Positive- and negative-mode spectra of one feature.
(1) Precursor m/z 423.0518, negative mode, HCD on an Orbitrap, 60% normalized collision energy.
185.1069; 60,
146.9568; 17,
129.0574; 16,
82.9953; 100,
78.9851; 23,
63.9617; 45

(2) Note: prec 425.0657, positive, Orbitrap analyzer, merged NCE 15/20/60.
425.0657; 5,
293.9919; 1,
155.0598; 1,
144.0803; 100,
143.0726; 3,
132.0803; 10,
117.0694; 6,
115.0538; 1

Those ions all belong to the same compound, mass 424.0591 from 423.0518 as [M-H]-; 424.0584 from 425.0657 as [M+H]+.
- Formula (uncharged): C18H20N2O4S3
- What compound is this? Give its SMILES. O=S1(=O)CC(NCCc2c[nH]c3ccccc23)C(S(=O)(=O)c2cccs2)C1
